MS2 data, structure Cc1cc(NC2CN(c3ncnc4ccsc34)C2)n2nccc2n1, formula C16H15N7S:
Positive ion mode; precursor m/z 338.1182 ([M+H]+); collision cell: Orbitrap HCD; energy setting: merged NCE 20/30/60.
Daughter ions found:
weak [below 5%]	134.0710 [C7H8N3+] 146.0709 [C8H8N3+] 152.0275 [C6H6N3S+] 188.0276 [C9H6N3S+]
medium [5-30%]	56.0492 [C3H6N+] 108.0553 119.0600 121.0759 135.0007 [C6H3N2S+] 149.0821 [C7H9N4+] 159.0661 [C8H7N4+] 160.0866 [C9H10N3+] 172.0741 [C9H8N4+]
strong [above 30% of base peak]	187.0978 [C10H11N4+] 190.0432 [C9H8N3S+] 338.1179 [C16H16N7S+]
